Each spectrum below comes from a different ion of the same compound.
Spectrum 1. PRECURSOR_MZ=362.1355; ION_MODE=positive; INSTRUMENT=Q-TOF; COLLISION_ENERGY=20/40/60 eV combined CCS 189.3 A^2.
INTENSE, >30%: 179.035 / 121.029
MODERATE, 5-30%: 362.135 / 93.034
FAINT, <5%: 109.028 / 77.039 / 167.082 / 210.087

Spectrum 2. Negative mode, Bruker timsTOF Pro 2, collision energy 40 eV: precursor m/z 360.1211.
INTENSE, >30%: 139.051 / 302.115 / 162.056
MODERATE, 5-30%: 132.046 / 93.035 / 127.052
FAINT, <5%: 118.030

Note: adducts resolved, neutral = 361.1282 from 362.1355 as [M+H]+, 361.1284 from 360.1211 as [M-H]-.
Q: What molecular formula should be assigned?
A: C17H19N3O6
Q: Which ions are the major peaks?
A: from the [M+H]+ precursor, 179.035 C9H7O4+, 121.029 C7H5O2+, 93.034 C6H5O+
Q: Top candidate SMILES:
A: CCN1C(=O)C2CN(C(=O)c3ccc(OCC(=O)O)cc3)CCN2C1=O
